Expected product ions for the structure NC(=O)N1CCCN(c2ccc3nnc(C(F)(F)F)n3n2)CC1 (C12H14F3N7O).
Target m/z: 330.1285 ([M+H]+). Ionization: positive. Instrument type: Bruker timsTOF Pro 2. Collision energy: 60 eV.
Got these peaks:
5-30%	79.030 / 90.016 / 91.011 / 97.077 / 106.054 / 114.016 / 121.076 / 149.033 / 150.104 / 155.043 / 204.049 / 210.059 / 214.033 / 244.081
30-100%	141.027 / 169.032 / 189.039 / 196.044 / 216.051 / 230.065
Collision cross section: 163.8
